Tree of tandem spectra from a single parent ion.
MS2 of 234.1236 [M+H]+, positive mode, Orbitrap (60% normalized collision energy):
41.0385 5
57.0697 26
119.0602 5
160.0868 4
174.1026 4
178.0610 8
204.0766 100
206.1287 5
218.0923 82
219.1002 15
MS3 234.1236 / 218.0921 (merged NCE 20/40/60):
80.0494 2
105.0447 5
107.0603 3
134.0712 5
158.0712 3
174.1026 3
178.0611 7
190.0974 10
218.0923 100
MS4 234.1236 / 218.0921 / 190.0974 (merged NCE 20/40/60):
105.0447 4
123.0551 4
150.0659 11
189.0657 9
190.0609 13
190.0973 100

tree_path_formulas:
C12H16N3O2+, minus CH4 gives C11H12N3O2+, minus CO gives C10H12N3O+
1. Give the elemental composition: C12H15N3O2
2. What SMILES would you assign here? Cn1nc(C(C)(C)C)c2cc(C(=O)O)cnc21
